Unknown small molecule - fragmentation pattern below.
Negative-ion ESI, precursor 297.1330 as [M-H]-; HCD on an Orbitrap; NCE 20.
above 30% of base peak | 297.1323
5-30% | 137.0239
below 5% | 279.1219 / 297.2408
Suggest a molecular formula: C15H22O6. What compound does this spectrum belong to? 3-hydroxy-4-(2,6,7-trihydroxy-6-methylheptan-2-yl)benzoic acid. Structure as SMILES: CC(O)(CO)CCCC(C)(O)c1ccc(C(=O)O)cc1O.
